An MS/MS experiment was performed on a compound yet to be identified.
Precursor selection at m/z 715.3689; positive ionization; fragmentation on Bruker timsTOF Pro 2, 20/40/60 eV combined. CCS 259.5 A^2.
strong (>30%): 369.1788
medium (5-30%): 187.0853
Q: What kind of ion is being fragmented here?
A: [2M+Na]+
Q: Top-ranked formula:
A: C19H26N2O4
Q: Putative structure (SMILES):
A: CC(=O)N(C)c1ccc(NC(=O)CC2(C(=O)O)CCCCCC2)cc1
Q: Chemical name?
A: 1-({[4-(N-methylacetamido)phenyl]carbamoyl}methyl)cycloheptane-1-carboxylic acid
